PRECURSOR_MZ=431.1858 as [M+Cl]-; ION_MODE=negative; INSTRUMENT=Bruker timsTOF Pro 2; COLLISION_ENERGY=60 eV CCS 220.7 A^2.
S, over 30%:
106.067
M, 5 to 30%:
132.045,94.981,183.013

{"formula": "C22H28N4O3", "smiles": "Cc1ccncc1CC(=O)NCC1(O)CCN(C(=O)Cc2cnccc2C)CC1"}
